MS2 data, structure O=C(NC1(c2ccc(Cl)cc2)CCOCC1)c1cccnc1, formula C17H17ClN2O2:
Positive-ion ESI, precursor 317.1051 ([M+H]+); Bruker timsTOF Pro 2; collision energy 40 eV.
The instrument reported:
Peak, m/z (Th), Relative [%], Annotation
1, 123.0559, 100.0, C6H7N2O+
2, 80.0499, 20.6, C5H6N+
3, 78.0340, 6.5, C5H4N+
4, 106.0293, 3.6, C6H4NO+
5, 96.0447, 3.5, C5H6NO+
